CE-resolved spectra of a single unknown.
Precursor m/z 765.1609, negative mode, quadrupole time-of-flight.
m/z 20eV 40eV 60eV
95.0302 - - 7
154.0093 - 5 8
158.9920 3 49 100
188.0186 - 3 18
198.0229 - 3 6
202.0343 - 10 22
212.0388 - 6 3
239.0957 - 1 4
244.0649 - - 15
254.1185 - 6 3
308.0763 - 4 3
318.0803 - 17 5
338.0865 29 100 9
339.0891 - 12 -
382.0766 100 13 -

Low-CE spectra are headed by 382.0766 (C17H17FNO6S-); high-CE spectra are headed by 158.9920 (C6H4FO2S-).
Which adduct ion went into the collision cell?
[2M-H]-
Neutral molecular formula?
C17H18FNO6S
Structure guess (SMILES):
COc1ccc(CN(C)S(=O)(=O)c2ccc(F)c(C(=O)O)c2)cc1OC
